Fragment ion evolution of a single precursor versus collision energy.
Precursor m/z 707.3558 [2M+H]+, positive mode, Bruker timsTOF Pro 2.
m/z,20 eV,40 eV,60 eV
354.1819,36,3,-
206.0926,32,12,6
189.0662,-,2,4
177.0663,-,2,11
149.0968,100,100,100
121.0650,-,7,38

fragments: 354.1819 C20H24N3O3+, 206.0926 C10H12N3O2+, 177.0663 C9H9N2O2+, 149.0968 C10H13O+, 121.0650 C8H9O+
formula: C20H23N3O3
smiles: o1c(CNC(C)c2ccc(OCC)cc2)nnc1-c1ccc(OC)cc1
name: [1-(4-ethoxyphenyl)ethyl]({[5-(4-methoxyphenyl)-1,3,4-oxadiazol-2-yl]methyl})amine
